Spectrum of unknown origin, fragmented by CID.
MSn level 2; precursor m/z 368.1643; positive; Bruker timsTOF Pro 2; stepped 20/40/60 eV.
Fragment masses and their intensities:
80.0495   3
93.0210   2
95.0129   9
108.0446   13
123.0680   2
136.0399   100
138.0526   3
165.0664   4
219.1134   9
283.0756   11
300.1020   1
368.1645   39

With [M+H]+ as the ion type, we get M = 368.1643 - 1.0073 = 367.1570.
10 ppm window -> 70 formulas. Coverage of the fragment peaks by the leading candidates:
C15H19F2N7O2 +0.5 ppm, 100%
C17H25N3O4S +1.2 ppm, 100%
C18H18FN7O +3.6 ppm, 100%
C14H23F2N3O6 +4.2 ppm, 100%
Same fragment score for C17H25N3O4S and C15H19F2N7O2; reported formula C17H25N3O4S (error +1.2 ppm, RDBE 7).
Candidate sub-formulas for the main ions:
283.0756 C12H15N2O4S+, loss of C5H11N
219.1134 C12H15N2O2+, loss of C5H11NO2S
165.0664 C8H9N2O2+, loss of C9H17NO2S
136.0399 C7H6NO2+, loss of C10H20N2O2S
108.0446 C6H6NO+, loss of C11H20N2O3S
Which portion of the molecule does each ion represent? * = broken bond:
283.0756 *S(=O)(=O)C1CCCN(C(=O)c2ccc(OC)nc2)C1
219.1134 *C1CCCN(C(=O)c2ccc(OC)nc2)C1
136.0399 *C(=O)c1ccc(OC)nc1
108.0446 *c1ccc(OC)nc1
Hence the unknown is COc1ccc(C(=O)N2CCCC(S(=O)(=O)NC3CCCC3)C2)cn1, corresponding to C17H25N3O4S.
Stereochemistry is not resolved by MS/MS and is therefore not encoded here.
